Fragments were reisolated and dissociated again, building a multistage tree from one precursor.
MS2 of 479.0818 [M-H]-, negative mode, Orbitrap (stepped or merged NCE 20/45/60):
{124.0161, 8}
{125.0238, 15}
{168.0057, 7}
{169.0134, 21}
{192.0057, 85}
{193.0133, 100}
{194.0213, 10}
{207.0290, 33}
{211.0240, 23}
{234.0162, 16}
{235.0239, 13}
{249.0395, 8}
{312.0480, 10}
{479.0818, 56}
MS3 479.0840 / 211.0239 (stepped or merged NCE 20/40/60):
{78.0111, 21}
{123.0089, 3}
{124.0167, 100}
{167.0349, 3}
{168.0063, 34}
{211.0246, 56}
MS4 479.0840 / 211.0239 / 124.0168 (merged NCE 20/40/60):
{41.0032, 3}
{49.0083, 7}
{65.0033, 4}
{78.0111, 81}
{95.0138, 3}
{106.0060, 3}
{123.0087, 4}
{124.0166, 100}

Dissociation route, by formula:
C21H19O13-, minus C12H12O7 gives C9H7O6-, minus C3H3O3 gives C6H4O3-
{"formula": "C21H20O13", "class": "Benzenoids / Benzene and substituted derivatives", "np_class": "Shikimates and Phenylpropanoids > Coumarins", "smiles": "COc1c(O)cc2c(c1O)C1OC(COC(=O)c3cc(O)c(O)c(O)c3)C(O)C(O)C1OC2=O", "name": "11-o-Galloylbergenin", "reported_from": "Peltophorum africanum, Mallotus japonicus, among others"}
